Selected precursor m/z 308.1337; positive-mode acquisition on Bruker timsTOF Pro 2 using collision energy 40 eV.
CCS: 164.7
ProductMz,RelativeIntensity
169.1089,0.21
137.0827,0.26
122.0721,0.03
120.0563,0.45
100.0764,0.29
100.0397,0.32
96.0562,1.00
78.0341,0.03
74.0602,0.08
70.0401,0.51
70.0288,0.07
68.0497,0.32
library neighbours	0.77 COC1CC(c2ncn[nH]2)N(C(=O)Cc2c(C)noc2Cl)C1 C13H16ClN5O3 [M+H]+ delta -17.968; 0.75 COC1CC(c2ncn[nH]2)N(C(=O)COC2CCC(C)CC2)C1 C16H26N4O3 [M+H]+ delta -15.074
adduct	[M+H]+
formula	C11H16F3N5O2
smiles	O(C)C1CC(c2ncn[nH]2)N(C(=O)NC(C)C(F)(F)F)C1
name	(2S,4R)-4-methoxy-2-(1H-1,2,4-triazol-5-yl)-N-[(2R)-1,1,1-trifluoropropan-2-yl]pyrrolidine-1-carboxamide
